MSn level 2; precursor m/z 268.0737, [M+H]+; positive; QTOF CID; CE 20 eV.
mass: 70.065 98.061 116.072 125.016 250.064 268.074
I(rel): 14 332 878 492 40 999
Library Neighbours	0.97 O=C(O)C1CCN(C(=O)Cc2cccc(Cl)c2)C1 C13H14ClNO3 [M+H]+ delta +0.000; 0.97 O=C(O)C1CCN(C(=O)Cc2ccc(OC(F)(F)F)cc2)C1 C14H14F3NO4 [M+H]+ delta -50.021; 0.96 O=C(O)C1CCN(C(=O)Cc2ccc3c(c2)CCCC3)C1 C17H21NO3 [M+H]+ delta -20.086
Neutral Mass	267.0662
Formula	C13H14ClNO3
Fragments	125.016 C7H6Cl+, 116.072 C5H10NO2+, 98.061 C5H8NO+
Groups	carboxylic acid, amide, benzene ring, pyrrolidine, aryl chloride
Name	1-[2-(2-chlorophenyl)acetyl]pyrrolidine-3-carboxylic acid
Smiles	O=C(O)C1CCN(C(=O)Cc2ccccc2Cl)C1
